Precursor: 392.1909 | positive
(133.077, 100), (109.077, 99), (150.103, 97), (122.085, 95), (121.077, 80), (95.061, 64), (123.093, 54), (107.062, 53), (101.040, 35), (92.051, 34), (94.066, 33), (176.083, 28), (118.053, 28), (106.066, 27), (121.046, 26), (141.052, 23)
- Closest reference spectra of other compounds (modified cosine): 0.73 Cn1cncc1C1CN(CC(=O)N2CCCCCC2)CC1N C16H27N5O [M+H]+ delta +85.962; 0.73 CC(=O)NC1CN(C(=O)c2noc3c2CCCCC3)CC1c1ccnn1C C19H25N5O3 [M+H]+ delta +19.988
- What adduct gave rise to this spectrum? [M+H]+
- Neutral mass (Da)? 391.1820
- Candidate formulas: C13H29Cl2F2N7 (+1.7 ppm), C19H23F2N5O2 (+4.2 ppm), C12H31FN5O4PS (+4.6 ppm), C11H22F5N9O (-8.0 ppm); 79 CHNOPSFCl formulas within 10 ppm
- Which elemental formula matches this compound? C19H23F2N5O2
- What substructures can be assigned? amide, urea, benzene ring, pyrrolidine, pyrazole, aryl fluoride
- Compound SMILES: CC(=O)NC1CN(C(=O)NCCc2cc(F)ccc2F)CC1c1ccnn1C
- Instrument: Bruker timsTOF Pro 2
- Collision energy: 60 eV
- Collision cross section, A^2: 188.2
